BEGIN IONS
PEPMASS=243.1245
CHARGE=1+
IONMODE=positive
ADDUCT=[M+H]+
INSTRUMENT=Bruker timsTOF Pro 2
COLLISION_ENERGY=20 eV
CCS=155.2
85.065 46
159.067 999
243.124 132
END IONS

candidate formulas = C13H14N4O (+1.9 ppm), C9H19FO6 (+2.7 ppm), C11H19N2O2P (-4.9 ppm), C12H18O5 (+7.4 ppm), C10H20F2O2S (+8.3 ppm); 12 CHNOPSFCl formulas within 10 ppm
formula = C13H14N4O
fragments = 159.067 C8H7N4+
smiles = C(C)(CC)c1nc(-c2n[nH]c3ccccc23)no1
name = 3-{5-[(2S)-butan-2-yl]-1,2,4-oxadiazol-3-yl}-1H-indazole
